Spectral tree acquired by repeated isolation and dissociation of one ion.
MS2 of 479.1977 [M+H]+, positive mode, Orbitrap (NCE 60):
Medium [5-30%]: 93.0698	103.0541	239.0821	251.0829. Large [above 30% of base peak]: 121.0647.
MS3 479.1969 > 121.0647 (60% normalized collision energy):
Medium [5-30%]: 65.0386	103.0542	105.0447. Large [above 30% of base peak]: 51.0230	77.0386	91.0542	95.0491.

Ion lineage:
C30H27N2O4+ -(C22H18N2O3)-> C8H9O+
What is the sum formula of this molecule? C30H26N2O4
What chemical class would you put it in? Anthraquinones
Annotated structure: O=C1c2ccccc2C(=O)c2c(NCCc3ccc(O)cc3)ccc(NCCc3ccc(O)cc3)c21
